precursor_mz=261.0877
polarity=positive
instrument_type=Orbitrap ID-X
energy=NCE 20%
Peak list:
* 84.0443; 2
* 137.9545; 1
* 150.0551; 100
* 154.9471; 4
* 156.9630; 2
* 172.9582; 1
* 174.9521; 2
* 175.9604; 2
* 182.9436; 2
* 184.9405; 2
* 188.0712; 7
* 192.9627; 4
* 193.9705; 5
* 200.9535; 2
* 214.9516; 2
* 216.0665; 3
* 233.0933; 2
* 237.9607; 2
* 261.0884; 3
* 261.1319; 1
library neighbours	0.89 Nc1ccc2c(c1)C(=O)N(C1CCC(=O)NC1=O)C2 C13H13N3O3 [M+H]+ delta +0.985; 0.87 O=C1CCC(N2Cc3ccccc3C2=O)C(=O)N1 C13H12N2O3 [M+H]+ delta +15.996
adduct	[M+H]+
neutral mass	260.0797
candidate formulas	C8H15F3N2O2S (-0.8 ppm), C13H12N2O4 (+2.8 ppm), C16H11F3 (-3.3 ppm), C11H17O5P (-3.6 ppm); 14 CHNOPSFCl formulas within 5 ppm
formula	C13H12N2O4
fragments	216.0665 C12H10NO3+; 188.0712 C11H10NO2+; 150.0551 C8H8NO2+
neutral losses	CH3NO (formamide (or NH3 + CO)) to 216.0665
smiles	O=C1NC(=O)CCC1N1Cc2cc(O)ccc2C1=O
